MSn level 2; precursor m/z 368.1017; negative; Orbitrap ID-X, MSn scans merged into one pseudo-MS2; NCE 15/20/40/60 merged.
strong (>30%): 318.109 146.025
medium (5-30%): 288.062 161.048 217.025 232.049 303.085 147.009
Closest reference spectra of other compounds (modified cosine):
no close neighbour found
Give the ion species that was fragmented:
[M+Cl]-
Formulas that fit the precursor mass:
C16H19N3O5 (-0.5 ppm), C11H20ClN7O3 (+2.1 ppm), C9H22ClF2N7S (+2.7 ppm), C11H19F4N3O4 (+3.4 ppm); 24 CHNOPSFCl formulas within 5 ppm
Which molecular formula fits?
C16H19N3O5
Candidate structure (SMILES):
CCNC(=O)c1nn(-c2ccc(OC)c(OC)c2)c(OC)cc1=O
Identified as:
1-(3,4-DIMETHOXYPHENYL)-N-ETHYL-6-METHOXY-4-OXO-1,4-DIHYDROPYRIDAZINE-3-CARBOXAMIDE
